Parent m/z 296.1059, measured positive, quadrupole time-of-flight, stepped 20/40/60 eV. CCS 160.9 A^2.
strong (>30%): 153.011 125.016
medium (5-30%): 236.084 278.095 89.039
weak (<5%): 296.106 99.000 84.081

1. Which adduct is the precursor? [M+H]+
2. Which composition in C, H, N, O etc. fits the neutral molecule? C15H18ClNO3
3. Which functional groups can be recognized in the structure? carboxylic acid; amide; benzene ring; piperidine; aryl chloride
4. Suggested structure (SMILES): Cc1cccc(C(=O)N2CCCCC2CC(=O)O)c1Cl
